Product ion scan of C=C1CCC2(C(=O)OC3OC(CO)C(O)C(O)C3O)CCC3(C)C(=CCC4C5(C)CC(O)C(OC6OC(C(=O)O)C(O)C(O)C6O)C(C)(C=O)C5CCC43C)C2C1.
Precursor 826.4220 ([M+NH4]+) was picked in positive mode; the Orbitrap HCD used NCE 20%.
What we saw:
Big peaks, 30-100%: [453.3004 [C29H41O4+]; 407.2952 [C28H39O2+]; 397.2735 [C26H37O3+]; 425.3059 [C28H41O3+]; 435.2900 [C29H39O3+]; 219.1379 [C14H19O2+]]
Mid-size peaks, 5-30%: [173.1326 [C13H17+]; 471.3084; 145.0492 [C6H9O4+]; 180.0874]
